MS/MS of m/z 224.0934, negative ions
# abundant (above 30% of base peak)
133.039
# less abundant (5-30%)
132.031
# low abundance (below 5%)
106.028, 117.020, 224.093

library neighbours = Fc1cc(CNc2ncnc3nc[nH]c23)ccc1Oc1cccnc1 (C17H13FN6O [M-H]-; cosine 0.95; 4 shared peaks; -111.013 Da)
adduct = [M-H]-
formula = C12H11N5
neutral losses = C7H8 (toluene) to 132.031
name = 6-Benzylaminopurine
smiles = c1ccc(CNc2ncnc3nc[nH]c23)cc1
instrument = Orbitrap ID-X
collision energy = NCE 45%
